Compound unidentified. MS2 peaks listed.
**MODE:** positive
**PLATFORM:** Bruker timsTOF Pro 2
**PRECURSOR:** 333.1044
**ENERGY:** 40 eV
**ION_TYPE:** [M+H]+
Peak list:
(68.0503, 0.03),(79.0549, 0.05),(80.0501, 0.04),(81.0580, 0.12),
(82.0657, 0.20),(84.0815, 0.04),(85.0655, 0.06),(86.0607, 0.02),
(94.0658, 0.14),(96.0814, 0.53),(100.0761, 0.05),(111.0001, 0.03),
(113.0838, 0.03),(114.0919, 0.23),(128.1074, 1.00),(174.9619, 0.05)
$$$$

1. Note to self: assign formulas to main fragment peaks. 128.1074 C7H14NO+; 114.0919 C6H12NO+; 96.0814 C6H10N+; 94.0658 C6H8N+; 85.0655 C5H9O+; 82.0657 C5H8N+; 81.0580 C5H7N+; 79.0549 C6H7+
2. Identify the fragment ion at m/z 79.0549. C6H7+
3. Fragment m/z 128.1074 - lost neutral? C7H8ClNO2S
4. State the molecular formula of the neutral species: C14H21ClN2O3S
5. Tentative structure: COC1CC(CN(C)S(=O)(=O)c2ccccc2Cl)N(C)C1
